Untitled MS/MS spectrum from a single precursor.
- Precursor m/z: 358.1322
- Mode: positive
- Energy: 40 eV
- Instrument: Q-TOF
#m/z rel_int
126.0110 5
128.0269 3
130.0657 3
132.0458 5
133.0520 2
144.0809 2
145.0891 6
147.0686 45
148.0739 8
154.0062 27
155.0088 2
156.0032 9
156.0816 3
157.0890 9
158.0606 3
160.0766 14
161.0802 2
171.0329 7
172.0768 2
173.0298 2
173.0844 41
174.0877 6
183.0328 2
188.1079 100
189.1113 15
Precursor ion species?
[M+H]+
Predicted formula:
C19H20ClN3O2
Substructure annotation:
amide; methoxy; benzene ring; pyridine; indole; aryl chloride
Output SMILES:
COc1ccc2[nH]cc(C(C)CNC(=O)c3cnc(C)cc3Cl)c2c1
Compound:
4-chloro-N-[2-(5-methoxy-1H-indol-3-yl)propyl]-6-methylpyridine-3-carboxamide
